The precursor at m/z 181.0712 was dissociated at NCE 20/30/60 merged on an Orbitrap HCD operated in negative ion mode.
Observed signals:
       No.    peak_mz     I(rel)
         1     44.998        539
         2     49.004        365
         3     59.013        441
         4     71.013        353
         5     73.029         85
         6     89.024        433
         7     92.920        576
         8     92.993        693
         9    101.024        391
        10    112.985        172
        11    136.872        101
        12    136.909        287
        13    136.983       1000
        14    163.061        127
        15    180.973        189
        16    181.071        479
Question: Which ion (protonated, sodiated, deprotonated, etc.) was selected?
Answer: [M-H]-
Question: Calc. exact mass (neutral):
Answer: 182.0790
Question: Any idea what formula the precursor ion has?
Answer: C6H13O6-
Question: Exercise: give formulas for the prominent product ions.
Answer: 101.024 C4H5O3-, 89.024 C3H5O3-, 59.013 C2H3O2-
Question: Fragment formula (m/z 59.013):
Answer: C2H3O2-
Question: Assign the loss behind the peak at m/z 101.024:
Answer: C2H8O3
Question: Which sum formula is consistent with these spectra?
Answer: C6H14O6
Question: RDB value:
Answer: 0
Question: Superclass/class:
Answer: Carbohydrates and carbohydrate conjugates
Question: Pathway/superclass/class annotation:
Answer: Carbohydrates > Saccharides > Monosaccharides
Question: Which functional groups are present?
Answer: alcohol
Question: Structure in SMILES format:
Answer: OCC(O)C(O)C(O)C(O)CO
Question: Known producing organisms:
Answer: Theonella swinhoei, Aronia melanocarpa, Schefflera bodinieri, Escherichia coli and others
